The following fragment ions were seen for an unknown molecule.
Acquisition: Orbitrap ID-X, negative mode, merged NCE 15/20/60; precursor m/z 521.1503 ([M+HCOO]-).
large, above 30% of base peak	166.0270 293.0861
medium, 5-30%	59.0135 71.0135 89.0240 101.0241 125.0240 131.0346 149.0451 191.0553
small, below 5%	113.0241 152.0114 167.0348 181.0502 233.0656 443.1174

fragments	293.0861 C11H17O9-; 166.0270 C8H6O4-; 89.0240 C3H5O3-
formula	C20H28O13
rdbe	7
class	Carbohydrates and carbohydrate conjugates
smiles	O(C)C(=O)c1ccc(OC)cc1OC1OC(COC2OCC(O)C(O)C2O)C(O)C(O)C1O
name	Primeverin
